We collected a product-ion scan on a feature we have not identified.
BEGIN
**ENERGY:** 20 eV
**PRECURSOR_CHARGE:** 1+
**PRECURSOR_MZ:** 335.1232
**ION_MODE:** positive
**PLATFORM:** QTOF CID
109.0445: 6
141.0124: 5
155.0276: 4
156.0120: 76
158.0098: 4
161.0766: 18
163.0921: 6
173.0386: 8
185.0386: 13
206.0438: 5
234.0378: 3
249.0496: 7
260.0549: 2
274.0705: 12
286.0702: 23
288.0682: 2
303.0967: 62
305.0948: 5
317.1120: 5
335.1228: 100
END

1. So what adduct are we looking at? [M+H]+
2. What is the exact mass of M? 334.1151
3. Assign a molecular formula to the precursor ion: C17H20FN2O2S+
4. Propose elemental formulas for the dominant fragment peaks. 303.0967 C16H16FN2OS+; 286.0702 C16H13FNOS+; 274.0705 C15H13FNOS+; 249.0496 C12H10FN2OS+; 163.0921 C11H12F+; 161.0766 C11H10F+; 156.0120 C6H6NO2S+; 109.0445 C7H6F+
5. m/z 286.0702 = C16H13FNOS+
6. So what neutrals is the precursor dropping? CH4O (methanol) to 303.0967
7. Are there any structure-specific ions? 109.0445 = fluorobenzyl
8. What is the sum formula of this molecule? C17H19FN2O2S
9. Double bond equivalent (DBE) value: 9
10. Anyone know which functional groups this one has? amide, methoxy, benzene ring, piperidine, thiazole, aryl fluoride
11. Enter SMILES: COCc1nc(C(=O)N2CCCCC2c2ccc(F)cc2)cs1
